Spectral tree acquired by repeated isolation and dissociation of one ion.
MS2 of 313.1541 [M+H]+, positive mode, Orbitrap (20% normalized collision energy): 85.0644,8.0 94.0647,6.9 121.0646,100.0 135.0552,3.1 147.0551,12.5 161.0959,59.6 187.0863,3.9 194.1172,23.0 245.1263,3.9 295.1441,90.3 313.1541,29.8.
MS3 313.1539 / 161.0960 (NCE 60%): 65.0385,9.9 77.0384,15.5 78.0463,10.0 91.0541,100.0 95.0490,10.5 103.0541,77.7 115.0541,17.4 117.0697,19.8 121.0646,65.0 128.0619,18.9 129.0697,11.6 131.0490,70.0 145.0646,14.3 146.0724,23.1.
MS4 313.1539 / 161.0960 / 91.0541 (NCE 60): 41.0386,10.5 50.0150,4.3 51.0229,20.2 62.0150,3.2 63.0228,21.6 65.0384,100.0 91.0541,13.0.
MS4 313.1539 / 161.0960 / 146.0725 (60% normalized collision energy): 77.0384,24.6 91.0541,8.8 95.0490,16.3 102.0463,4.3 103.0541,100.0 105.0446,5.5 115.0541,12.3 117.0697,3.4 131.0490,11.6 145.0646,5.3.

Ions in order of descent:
C18H21N2O3+, minus C7H8N2O2 gives C11H13O+, minus C4H6O gives C7H7+
C18H21N2O3+, minus C7H8N2O2 gives C11H13O+, minus CH3 gives C10H10O+
Q: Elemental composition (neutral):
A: C18H20N2O3
Q: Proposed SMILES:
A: OC(C)(CNc1nc2ccccc2o1)Cc1ccc(OC)cc1
